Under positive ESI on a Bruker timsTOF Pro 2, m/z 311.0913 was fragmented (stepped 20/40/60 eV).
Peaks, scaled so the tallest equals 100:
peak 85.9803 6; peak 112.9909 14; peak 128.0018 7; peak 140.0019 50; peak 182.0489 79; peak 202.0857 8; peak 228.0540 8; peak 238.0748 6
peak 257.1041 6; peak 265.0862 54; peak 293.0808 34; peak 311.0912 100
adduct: [M+H]+
neutral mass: 310.0833
formula: C13H15ClN4O3
rdbe: 8
smiles: O=C(NC1(C(=O)O)CC1)c1nc(N2CCCC2)ncc1Cl
